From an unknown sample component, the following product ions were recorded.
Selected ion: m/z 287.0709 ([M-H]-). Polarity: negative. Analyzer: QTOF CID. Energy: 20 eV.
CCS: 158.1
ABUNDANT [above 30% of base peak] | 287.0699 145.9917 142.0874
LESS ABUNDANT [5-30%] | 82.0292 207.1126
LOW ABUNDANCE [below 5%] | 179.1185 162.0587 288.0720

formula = C11H16N2O5S
smiles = N1(S(=O)(=O)Cc2ccon2)CCCC(C)C1C(=O)O
